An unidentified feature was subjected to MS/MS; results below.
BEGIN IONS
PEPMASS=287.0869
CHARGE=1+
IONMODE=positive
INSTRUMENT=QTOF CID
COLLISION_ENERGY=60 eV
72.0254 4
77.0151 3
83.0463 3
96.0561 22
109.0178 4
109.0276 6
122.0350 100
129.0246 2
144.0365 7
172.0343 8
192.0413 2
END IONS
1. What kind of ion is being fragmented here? [M+H]+
2. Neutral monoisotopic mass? 286.0790
3. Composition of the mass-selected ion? C10H10F3N6O+
4. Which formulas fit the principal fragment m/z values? 144.0365 C5H4F2N3+, 122.0350 C5H4N3O+, 96.0561 C4H6N3+
5. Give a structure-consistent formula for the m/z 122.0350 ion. C5H4N3O+
6. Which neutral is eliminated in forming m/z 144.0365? C5H6FN3O
7. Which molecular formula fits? C10H9F3N6O
8. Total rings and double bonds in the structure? 8
9. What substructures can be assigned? urea; pyrazole; trifluoromethyl
10. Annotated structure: O=C(Nc1cccnn1)Nc1ccn(CC(F)(F)F)n1
11. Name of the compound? 1-(pyridazin-3-yl)-3-[1-(2,2,2-trifluoroethyl)-1H-pyrazol-3-yl]urea
